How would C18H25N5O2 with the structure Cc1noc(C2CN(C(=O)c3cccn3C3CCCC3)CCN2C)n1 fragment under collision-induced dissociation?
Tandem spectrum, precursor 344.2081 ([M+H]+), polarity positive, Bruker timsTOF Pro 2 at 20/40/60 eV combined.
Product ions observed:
masses = [66.034,69.070,94.029,97.076,139.046,162.092,260.176]
heights = [2.7,2.0,63.0,2.4,5.2,100.0,48.4]
Collision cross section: 176.7
